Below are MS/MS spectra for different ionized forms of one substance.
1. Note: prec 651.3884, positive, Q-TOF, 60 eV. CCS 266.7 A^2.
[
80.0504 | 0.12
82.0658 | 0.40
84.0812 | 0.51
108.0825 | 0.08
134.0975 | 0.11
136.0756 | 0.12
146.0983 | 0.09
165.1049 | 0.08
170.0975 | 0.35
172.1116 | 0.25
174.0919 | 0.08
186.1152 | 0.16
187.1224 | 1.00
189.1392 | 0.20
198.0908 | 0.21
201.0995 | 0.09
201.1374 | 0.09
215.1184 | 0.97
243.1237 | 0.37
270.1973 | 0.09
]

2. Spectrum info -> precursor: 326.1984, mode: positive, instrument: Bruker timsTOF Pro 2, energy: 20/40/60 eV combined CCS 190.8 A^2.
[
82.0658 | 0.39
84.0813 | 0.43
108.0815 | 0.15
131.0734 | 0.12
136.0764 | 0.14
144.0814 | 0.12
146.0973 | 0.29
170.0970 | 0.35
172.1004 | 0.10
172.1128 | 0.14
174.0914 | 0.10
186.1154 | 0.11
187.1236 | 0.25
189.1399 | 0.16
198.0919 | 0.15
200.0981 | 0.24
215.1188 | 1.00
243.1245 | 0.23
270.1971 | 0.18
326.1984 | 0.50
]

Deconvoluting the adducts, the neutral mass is 325.1906 from 651.3884 as [2M+H]+, 325.1911 from 326.1984 as [M+H]+.
Question: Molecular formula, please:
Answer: C18H23N5O
Question: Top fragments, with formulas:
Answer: from the [M+H]+ precursor, 243.1245 C13H15N4O+; 144.0814 C10H10N+; 131.0734 C9H9N+; 84.0813 C5H10N+; 82.0658 C5H8N+
Question: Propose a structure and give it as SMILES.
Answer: N1CCC(n2nnc(C(=O)N3CCc4c(C)cccc43)c2C)CC1
Question: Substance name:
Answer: 4-methyl-1-[5-methyl-1-(piperidin-4-yl)-1H-1,2,3-triazole-4-carbonyl]-2,3-dihydro-1H-indole
